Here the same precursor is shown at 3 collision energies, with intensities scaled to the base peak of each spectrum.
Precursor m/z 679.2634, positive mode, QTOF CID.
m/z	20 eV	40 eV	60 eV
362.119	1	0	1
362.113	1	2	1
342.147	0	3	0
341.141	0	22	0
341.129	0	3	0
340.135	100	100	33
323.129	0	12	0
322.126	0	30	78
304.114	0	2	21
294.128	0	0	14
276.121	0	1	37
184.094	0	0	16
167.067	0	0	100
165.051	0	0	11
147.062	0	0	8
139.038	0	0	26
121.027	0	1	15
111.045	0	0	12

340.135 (C17H20F2NO4+) is most intense at low collision energy but is overtaken by 167.067 (C10H9F2+) at high collision energy.
Adduct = [2M+H]+
Fragments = 340.135 C17H20F2NO4+, 304.114 C17H16F2NO2+, 184.094 C10H12F2N+, 167.067 C10H9F2+, 165.051 C10H7F2+, 139.038 C7H7O3+, 121.027 C7H5O2+
Formula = C17H19F2NO4
Smiles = O=C(C1=CC(O)C(O)C(O)C1)N1CC(Cc2ccc(F)c(F)c2)C1
